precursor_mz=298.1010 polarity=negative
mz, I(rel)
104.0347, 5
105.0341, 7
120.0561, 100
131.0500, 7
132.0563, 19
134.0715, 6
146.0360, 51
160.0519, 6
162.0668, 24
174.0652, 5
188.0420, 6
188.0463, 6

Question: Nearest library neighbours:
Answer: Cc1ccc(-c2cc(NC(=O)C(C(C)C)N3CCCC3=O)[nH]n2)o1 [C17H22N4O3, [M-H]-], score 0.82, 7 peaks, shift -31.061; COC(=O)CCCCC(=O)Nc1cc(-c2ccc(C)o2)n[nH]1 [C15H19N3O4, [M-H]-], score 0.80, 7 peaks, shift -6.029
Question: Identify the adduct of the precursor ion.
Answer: [M-H]-
Question: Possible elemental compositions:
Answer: C13H15F2N3O3 (+0.4 ppm), C11H20F2NO4P (-5.1 ppm), C8H18FN5O4S (+6.4 ppm), C13H18FN3O2S (-7.0 ppm), C12H23Cl2NO3 (+9.3 ppm); 33 CHNOPSFCl formulas within 10 ppm
Question: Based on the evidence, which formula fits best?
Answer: C13H15F2N3O3
Question: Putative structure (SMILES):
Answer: Cc1ccc(-c2cc(NC(=O)CCOCC(F)F)[nH]n2)o1
Question: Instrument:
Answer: Bruker timsTOF Pro 2
Question: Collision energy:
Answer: 60 eV
Question: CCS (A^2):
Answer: 193.5
